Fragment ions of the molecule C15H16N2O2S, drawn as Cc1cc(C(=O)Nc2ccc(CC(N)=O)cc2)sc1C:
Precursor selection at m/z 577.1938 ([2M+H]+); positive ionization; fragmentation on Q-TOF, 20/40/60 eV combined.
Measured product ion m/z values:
# strong [over 30%]
289.101 139.022 244.080
# medium [5 to 30%]
272.075
# weak [up to 5%]
113.041
CCS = 241.5
